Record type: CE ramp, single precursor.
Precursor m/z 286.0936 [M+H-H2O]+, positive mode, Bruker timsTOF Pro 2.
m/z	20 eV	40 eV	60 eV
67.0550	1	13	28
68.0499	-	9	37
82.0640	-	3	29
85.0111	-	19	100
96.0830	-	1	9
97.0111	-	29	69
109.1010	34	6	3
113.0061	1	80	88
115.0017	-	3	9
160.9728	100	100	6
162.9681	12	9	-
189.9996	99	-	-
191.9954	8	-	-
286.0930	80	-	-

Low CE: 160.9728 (C5H5O2S2+) most intense. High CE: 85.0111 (C4H5S+) most intense.
What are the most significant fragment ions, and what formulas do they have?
189.9996 C6H8NO2S2+; 160.9728 C5H5O2S2+; 109.1010 C8H13+; 97.0111 C5H5S+; 85.0111 C4H5S+; 82.0640 C5H8N+; 68.0499 C4H6N+; 67.0550 C5H7+
Elemental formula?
C13H21NO3S2
Report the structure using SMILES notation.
Cc1ccc(S(=O)(=O)NCC2(CO)CCCCC2)s1
